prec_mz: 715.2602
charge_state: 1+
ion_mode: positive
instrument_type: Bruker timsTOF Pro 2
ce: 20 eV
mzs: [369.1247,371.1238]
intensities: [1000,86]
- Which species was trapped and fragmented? [2M+Na]+
- State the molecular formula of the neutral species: C18H22N2O3S
- Deduce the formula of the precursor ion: C36H44N4NaO6S2+
